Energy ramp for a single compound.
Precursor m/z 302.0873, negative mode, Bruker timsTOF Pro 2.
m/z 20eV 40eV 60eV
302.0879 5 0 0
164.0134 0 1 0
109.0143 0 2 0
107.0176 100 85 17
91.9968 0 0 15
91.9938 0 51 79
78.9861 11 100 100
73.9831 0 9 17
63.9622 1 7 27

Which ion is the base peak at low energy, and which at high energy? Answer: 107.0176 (C3H7O2S-) and 78.9861 (CH3O2S-), respectively.
adduct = [M-H]-
fragments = 107.0176 C3H7O2S-, 91.9938 C2H4O2S-, 78.9861 CH3O2S-, 73.9831 C2H2OS-, 63.9622 O2S-
formula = C13H18FNO4S
smiles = COc1ccc(F)cc1C(C)NC(=O)C(C)S(C)(=O)=O
name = N-[1-(5-fluoro-2-methoxyphenyl)ethyl]-2-methanesulfonylpropanamide
